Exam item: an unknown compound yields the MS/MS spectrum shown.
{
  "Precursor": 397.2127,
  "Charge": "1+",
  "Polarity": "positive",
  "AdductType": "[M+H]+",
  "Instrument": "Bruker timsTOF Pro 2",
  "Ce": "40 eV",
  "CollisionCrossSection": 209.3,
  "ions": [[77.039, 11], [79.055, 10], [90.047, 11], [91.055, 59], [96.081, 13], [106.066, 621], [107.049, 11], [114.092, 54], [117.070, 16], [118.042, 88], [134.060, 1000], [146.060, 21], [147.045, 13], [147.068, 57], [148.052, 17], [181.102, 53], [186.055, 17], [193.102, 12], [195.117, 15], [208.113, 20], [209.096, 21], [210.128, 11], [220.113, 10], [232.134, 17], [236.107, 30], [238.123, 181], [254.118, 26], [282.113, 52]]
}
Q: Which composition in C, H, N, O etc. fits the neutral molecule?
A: C23H28N2O4
Q: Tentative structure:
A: CC1CN(Cc2ccc(C(=O)NC(Cc3ccccc3)C(=O)O)cc2)CC(C)O1
